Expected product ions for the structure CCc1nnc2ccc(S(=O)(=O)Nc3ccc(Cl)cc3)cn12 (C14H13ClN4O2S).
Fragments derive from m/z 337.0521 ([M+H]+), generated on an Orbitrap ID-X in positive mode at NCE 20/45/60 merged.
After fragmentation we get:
Ion m/z	67.041	94.052	107.060	127.018	146.071	147.079	179.069	337.052
height	7	28	4	19	6	75	15	100
